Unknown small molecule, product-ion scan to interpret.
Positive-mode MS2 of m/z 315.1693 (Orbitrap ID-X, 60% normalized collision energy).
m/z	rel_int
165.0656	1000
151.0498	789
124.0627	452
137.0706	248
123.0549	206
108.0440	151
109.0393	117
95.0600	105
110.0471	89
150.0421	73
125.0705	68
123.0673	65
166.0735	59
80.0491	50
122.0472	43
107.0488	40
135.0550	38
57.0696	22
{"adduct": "[M+H]+", "formula": "C18H22N2O3", "smiles": "COc1ccc(NC(=O)COc2ccc(C(C)(C)C)cc2)cn1"}
